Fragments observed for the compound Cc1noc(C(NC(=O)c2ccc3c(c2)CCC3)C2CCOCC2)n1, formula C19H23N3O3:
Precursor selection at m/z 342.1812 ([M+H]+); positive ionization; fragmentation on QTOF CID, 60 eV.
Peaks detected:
(91.055 42)
(115.055 95)
(117.070 100)
(145.065 70)
Collision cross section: 185.1
